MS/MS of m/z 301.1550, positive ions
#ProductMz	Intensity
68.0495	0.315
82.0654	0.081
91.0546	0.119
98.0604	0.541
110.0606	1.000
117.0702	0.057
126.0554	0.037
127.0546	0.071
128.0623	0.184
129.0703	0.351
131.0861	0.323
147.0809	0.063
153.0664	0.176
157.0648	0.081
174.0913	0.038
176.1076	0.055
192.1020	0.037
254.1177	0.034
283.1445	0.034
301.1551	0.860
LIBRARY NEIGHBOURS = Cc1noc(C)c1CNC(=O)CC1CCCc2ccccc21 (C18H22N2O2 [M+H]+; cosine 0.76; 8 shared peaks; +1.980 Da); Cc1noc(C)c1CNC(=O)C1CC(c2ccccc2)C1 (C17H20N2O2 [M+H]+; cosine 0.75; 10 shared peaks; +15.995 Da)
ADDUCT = [M+H]+
FORMULA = C17H20N2O3
FRAGMENTS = 131.0861 C10H11+, 129.0703 C10H9+, 110.0606 C6H8NO+, 98.0604 C5H8NO+, 68.0495 C4H6N+
SMILES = c12ccccc1CC(O)(C(=O)NCc1c(C)noc1C)CC2
INSTRUMENT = Bruker timsTOF Pro 2
COLLISION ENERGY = 20/40/60 eV combined
CCS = 175.2
